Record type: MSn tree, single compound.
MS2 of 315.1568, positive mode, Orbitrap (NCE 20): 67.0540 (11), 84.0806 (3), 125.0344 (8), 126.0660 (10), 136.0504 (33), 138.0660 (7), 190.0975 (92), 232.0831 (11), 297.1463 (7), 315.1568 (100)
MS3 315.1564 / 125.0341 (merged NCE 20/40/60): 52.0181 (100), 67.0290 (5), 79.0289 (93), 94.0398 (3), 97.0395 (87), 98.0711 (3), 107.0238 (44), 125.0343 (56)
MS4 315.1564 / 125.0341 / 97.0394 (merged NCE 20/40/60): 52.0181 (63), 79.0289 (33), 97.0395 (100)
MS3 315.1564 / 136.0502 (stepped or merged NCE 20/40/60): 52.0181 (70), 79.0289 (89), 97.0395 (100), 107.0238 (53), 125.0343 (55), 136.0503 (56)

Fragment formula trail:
C15H19N6O2+, minus C9H13N3O gives C6H6N3O+
ADDUCT: [M+H]+
FORMULA: C15H18N6O2
NAME: 3-METHOXY-N-[1-(PYRAZINE-2-CARBONYL)PIPERIDIN-4-YL]PYRAZIN-2-AMINE
SMILES: COc1nccnc1NC1CCN(C(=O)c2cnccn2)CC1
